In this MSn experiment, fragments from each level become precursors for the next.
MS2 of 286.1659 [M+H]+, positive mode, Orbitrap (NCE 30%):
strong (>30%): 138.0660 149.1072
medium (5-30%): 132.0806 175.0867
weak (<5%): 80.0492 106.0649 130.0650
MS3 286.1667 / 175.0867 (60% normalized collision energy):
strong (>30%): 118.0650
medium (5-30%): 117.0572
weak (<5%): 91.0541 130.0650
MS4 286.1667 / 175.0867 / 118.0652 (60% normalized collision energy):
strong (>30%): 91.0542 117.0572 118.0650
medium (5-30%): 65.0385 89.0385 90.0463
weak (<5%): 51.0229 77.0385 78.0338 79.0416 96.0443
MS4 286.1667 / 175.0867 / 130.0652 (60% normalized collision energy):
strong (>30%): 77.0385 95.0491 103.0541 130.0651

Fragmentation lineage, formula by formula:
C15H20N5O+, minus C5H9N3 gives C10H11N2O+, minus C2H3NO gives C8H8N+
C15H20N5O+, minus C5H9N3 gives C10H11N2O+, minus CH3NO gives C9H8N+
From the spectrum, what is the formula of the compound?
C15H19N5O
Structure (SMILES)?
c1ccncc1C1CCCN1C(=O)Nc1cc(C)nn1C
